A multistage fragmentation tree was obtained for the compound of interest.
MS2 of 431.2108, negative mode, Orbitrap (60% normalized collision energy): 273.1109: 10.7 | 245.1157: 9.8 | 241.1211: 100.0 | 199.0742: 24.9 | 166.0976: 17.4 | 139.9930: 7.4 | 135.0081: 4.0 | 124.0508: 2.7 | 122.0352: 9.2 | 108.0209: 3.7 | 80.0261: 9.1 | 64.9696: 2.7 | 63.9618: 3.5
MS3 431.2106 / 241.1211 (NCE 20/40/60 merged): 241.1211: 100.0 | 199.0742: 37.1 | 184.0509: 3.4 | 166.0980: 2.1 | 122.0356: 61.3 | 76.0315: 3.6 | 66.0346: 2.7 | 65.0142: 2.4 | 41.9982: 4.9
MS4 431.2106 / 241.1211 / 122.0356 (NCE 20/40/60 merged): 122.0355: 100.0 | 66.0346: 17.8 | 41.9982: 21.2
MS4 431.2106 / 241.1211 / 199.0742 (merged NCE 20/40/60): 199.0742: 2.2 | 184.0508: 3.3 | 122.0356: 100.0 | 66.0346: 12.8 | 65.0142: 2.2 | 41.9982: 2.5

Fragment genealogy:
C22H31N4O3S-, minus C8H16NO2S gives C14H15N3O-, minus C9H11 gives C5H4N3O-
C22H31N4O3S-, minus C8H16NO2S gives C14H15N3O-, minus C3H6 gives C11H9N3O-
adduct	[M-H]-
formula	C22H32N4O3S
smiles	c1c(C)nn(C(C)C)c1NC(=O)c1ccc(S(=O)(=O)N(CC)C2CCCCC2)cc1
